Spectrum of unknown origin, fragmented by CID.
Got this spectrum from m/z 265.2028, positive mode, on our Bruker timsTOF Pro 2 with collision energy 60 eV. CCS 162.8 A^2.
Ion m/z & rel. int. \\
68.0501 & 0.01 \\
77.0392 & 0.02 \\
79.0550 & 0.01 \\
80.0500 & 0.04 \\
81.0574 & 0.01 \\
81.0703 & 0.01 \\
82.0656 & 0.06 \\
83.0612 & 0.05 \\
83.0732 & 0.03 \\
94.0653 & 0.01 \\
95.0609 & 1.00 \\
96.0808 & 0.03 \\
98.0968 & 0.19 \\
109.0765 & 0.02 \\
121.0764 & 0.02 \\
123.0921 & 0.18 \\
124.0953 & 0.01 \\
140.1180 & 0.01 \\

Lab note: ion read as [M+H]+, so M = 265.2028 - 1.0073 = 264.1955 Da.
Mass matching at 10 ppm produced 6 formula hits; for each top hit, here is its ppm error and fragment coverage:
C14H24N4O +1.9 ppm, 99%
C11H25FN4O2 -2.4 ppm, 15%
C12H29N2O2P -4.3 ppm, 15%
C7H21FN10 +7.8 ppm, 24%
Formula C14H24N4O matches the most product ion signal (+1.9 ppm, 5 rings plus double bonds).
Assign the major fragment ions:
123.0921 C7H11N2+, loss of C7H14N2O
98.0968 C6H12N+, loss of C8H13N3O
95.0609 C5H7N2+, loss of C9H18N2O
83.0732 C5H9N+, loss of C9H16N3O
83.0612 C4H7N2+, loss of C10H18N2O
82.0656 C5H8N+, loss of C9H17N3O
80.0500 C5H6N+, loss of C9H19N3O
Rough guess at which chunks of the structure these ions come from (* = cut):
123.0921 *CCCc1cn[nH]c1C
98.0968 *C1CCCNC1C
95.0609 *Cc1cn[nH]c1C
83.0732 *C1CCCNC1*
The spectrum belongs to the C14H24N4O compound Cc1[nH]ncc1CCCNC(=O)C1CCCNC1C.
